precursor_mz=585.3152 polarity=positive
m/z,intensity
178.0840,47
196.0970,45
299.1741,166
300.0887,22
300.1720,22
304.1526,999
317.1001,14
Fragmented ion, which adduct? [2M+Na]+
Formula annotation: C15H23NO4
Can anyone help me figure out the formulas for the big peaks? 304.1526 C15H23NNaO4+; 196.0970 C10H14NO3+; 178.0840 C8H13NNaO2+
Top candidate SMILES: O=C(O)CCN(C(=O)CC1C=CCC1)C1CCOCC1
Instrument: Bruker timsTOF Pro 2
Collision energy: stepped 20/40/60 eV
CCS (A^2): 243.6
